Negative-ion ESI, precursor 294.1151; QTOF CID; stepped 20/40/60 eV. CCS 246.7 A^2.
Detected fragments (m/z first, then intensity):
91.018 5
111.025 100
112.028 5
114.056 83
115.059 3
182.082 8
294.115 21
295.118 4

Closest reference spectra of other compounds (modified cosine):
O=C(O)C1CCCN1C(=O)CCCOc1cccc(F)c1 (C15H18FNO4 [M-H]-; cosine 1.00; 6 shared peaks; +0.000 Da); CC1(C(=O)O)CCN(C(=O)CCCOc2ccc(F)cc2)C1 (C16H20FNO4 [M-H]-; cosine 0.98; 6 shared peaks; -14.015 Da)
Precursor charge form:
[M-H]-
What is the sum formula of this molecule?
C15H18FNO4
Assigned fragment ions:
182.082 C9H12NO3-; 114.056 C5H8NO2-; 111.025 C6H4FO-; 91.018 C6H3O-
Neutral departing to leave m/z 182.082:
C6H5FO
Which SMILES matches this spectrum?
O=C(O)C1CCCN1C(=O)CCCOc1ccccc1F
